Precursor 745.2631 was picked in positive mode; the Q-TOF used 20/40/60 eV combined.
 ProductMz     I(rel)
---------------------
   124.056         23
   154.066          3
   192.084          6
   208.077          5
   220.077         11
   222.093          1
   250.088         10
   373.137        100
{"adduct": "[2M+H]+", "formula": "C20H18F2N2O3", "fragments": "250.088 C13H13FNO3+; 220.077 C12H11FNO2+; 208.077 C11H11FNO2+; 154.066 C8H9FNO+; 124.056 C7H7FN+", "smiles": "O=C1CCC(C(=O)N2CCOc3cccc(F)c32)CN1c1cccc(F)c1"}
